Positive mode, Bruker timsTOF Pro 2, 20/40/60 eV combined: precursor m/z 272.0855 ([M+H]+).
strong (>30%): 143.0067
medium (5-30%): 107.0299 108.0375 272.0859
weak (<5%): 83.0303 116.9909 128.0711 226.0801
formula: C13H15ClFNO2
groups: carboxylic acid, tertiary amine, benzene ring, piperidine, aryl fluoride, aryl chloride
smiles: O=C(O)C1CCCCN1Cc1ccc(Cl)cc1F
